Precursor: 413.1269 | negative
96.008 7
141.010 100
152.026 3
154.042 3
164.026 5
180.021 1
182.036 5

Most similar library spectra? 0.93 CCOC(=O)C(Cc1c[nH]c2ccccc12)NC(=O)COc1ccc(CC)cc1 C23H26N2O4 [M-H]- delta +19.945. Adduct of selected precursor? [M-H]-. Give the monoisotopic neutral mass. 414.1346. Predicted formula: C22H23ClN2O4. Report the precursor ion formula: C22H22ClN2O4-. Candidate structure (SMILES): CCOC(=O)C(Cc1c[nH]c2ccccc12)NC(=O)COc1ccc(Cl)c(C)c1. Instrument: Orbitrap ID-X. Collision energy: 60% (normalized).
